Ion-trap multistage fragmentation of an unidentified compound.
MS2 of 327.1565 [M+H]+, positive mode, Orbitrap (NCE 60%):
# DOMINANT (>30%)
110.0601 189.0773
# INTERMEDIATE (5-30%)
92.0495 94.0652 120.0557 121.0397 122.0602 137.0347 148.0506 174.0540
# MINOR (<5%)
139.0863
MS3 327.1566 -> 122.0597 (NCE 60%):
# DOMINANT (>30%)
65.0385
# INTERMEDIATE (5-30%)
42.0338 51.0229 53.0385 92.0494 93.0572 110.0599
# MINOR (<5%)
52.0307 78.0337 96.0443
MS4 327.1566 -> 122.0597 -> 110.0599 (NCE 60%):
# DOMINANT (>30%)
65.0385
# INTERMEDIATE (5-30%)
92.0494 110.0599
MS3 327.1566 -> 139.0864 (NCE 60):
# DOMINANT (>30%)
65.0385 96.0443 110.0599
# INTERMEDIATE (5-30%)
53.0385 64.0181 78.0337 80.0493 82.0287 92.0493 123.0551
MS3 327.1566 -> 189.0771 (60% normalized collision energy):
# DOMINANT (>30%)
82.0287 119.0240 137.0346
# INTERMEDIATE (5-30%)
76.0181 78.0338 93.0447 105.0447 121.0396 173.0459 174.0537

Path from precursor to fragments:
C16H19N6O2+ -(C9H11N5O)-> C7H8NO+ -(C)-> C6H8NO+
C16H19N6O2+ -(C9H8N4O)-> C7H11N2O+
C16H19N6O2+ -(C7H10N2O)-> C9H9N4O+
- Molecular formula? C16H18N6O2
- Identify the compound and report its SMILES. COc1ncccc1CNC(=O)Nc1cnc2c(c1)c(C)nn2C
